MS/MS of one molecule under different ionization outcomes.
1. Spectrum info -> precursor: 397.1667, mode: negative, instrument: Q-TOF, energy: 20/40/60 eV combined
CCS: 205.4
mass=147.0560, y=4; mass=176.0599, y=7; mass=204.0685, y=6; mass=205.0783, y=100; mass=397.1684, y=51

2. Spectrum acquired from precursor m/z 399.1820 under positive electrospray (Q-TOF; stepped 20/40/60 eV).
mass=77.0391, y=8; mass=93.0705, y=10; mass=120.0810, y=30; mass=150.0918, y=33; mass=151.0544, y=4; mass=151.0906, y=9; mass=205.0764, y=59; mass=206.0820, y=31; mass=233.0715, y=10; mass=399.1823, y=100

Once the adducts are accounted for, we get 398.1740 from 397.1667 as [M-H]-, 398.1747 from 399.1820 as [M+H]+.
Question: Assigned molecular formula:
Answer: C24H22N4O2
Question: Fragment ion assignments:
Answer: from the [M+H]+ precursor, 233.0715 C15H9N2O+, 205.0764 C14H9N2+, 150.0918 C9H12NO+, 120.0810 C8H10N+, 77.0391 C6H5+
Question: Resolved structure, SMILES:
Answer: COc1c(C)cnc(CNC(=O)c2cc(-c3ccncc3)nc3ccccc23)c1C
